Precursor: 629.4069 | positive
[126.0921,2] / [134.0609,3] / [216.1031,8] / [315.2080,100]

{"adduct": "[2M+H]+", "formula": "C19H26N2O2", "fragments": "315.2080 C19H27N2O2+, 216.1031 C13H14NO2+", "rdbe": "8", "smiles": "Cc1cc(C(=O)N2CCCC(C)C2)ccc1NC(=O)C1CCC1", "name": "N-[2-methyl-4-(3-methylpiperidine-1-carbonyl)phenyl]cyclobutanecarboxamide", "instrument": "Bruker timsTOF Pro 2", "collision_energy": "stepped 20/40/60 eV", "ccs": "253.7"}
